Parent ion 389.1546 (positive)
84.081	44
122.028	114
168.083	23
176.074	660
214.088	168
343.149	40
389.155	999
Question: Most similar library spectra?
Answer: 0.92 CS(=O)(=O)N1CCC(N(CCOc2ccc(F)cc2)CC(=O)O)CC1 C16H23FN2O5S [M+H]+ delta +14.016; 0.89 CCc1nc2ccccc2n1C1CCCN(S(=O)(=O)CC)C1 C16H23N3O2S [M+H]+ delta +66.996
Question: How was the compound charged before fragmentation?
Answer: [M+H]+
Question: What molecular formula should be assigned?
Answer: C17H25FN2O5S
Question: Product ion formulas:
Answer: 343.149 C16H24FN2O3S+; 214.088 C10H13FNO3+; 176.074 C7H14NO2S+; 122.028 C3H8NO2S+; 84.081 C5H10N+
Question: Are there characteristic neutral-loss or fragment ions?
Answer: 84.081 = tetrahydropyridinium (piperidine type)
Question: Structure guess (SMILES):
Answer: CCS(=O)(=O)N1CCC(N(CCOc2ccccc2F)CC(=O)O)CC1
Question: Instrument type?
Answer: Bruker timsTOF Pro 2
Question: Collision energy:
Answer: 20 eV
Question: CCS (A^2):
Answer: 188.8
